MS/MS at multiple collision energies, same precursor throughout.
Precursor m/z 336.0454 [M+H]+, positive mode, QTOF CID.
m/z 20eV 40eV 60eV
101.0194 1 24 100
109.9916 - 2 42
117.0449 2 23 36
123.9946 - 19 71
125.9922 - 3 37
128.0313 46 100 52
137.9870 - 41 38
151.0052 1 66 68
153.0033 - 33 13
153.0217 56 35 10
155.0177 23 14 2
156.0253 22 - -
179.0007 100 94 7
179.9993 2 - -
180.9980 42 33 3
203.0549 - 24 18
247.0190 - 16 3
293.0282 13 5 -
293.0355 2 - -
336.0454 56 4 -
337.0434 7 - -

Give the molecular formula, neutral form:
C14H8ClF2N5O
Connectivity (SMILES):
n1nncn1-c1ccc(C(=O)Nc2ccc(F)cc2F)c(Cl)c1
